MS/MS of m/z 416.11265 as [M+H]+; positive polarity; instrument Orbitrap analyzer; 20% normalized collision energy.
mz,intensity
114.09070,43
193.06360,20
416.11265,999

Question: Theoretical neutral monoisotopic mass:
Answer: 415.1058
Question: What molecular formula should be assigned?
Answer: C17H25N3O3S3
Question: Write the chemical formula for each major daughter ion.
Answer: 114.09070 C6H12NO+
Question: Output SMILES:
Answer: CC(C)Cc1csc(-c2csc(S(=O)(=O)NCCN3CCOCC3)c2)n1
Question: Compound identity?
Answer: 4-[4-(2-METHYLPROPYL)-1,3-THIAZOL-2-YL]-N-[2-(MORPHOLIN-4-YL)ETHYL]THIOPHENE-2-SULFONAMIDE
